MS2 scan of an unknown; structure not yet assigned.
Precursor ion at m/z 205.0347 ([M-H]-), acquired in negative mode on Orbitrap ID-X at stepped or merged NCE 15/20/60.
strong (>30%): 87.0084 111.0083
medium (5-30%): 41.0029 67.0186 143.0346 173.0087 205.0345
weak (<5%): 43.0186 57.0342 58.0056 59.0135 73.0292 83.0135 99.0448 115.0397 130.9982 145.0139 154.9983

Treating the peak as [M-H]- leaves a neutral of 205.0347 + 1.0073 = 206.0420 Da.
5 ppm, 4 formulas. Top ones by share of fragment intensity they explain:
C8H9ClF2N2 -1.2 ppm, 0%
C6H5F3N4O +2.1 ppm, 13%
C7H10O7 -3.3 ppm, 100%
C8H11FO3S +3.3 ppm, 85%
Unlike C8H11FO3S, C7H10O7 can explain m/z 143.0346, namely as C6H7O4-.
Formula C7H10O7 matches the most product ion signal (-3.3 ppm, 3 rings plus double bonds).
Taking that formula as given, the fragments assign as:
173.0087 C6H5O6-, loss of methanol (CH4O)
143.0346 C6H7O4-, loss of CH2O3
111.0083 C5H3O3-, loss of C2H6O4
87.0084 C3H3O3-, loss of C4H6O4
67.0186 C4H3O-, loss of C3H6O6
57.0342 C3H5O-, loss of C4H4O6
41.0029 C2HO-, loss of C5H8O6
Bond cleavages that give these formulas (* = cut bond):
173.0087 *C(=O)CC(O)(CC(=O)O)C(=O)O
Chemotaxonomic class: Organic acids and derivatives > Carboxylic acids and derivatives > Tricarboxylic acids and derivatives
Annotation: COC(=O)CC(O)(CC(=O)O)C(=O)O, C7H10O7
Configuration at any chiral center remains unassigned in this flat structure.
